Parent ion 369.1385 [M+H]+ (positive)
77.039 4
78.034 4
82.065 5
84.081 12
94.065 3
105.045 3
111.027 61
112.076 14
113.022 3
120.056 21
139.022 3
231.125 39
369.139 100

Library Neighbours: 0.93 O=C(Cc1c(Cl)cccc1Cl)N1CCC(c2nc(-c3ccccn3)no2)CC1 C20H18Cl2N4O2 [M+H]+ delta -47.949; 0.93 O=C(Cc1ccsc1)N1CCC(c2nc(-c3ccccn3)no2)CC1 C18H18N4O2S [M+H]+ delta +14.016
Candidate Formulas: C19H20N4O2S (+1.4 ppm), C24H17FN2O (-3.4 ppm), C14H26ClF4O2P (+4.7 ppm), C26H21Cl (-5.3 ppm), C15H20N4O7 (-5.4 ppm); 105 CHNOPSFCl formulas within 10 ppm
Formula: C19H20N4O2S
Smiles: Cc1sccc1CC(=O)N1CCC(c2nc(-c3ccccn3)no2)CC1
Instrument: Bruker timsTOF Pro 2
Collision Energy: stepped 20/40/60 eV
Ccs: 173.9
